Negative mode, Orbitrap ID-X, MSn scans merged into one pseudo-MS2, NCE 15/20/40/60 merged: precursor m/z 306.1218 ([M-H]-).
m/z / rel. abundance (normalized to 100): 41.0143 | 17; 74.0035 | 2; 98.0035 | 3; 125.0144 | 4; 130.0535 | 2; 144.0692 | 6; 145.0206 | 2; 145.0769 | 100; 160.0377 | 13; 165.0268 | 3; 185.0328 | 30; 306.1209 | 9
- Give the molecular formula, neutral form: C16H16F3N3
- Deduce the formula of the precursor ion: C16H15F3N3-
- Main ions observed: 185.0328 C8H4F3N2-; 145.0769 C9H9N2-; 144.0692 C9H8N2-; 41.0143 CHN2-
- IHD? 9
- Which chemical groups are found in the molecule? aniline nitrogen, guanidine, benzene ring, trifluoromethyl
- Can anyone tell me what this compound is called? 1A-116
- Write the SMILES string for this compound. Cc1cc(C)cc(NC(N)=Nc2ccccc2C(F)(F)F)c1
